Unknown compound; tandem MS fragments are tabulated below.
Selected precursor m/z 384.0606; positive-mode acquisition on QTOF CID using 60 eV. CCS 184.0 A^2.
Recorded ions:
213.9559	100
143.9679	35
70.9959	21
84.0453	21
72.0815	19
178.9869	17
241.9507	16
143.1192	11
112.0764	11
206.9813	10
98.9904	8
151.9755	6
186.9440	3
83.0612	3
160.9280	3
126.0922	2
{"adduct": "[M+H]+", "formula": "C16H18ClN3O2S2", "smiles": "CC(C)N1CCC(NC(=O)Cc2csc(-c3ccc(Cl)s3)n2)C1=O"}
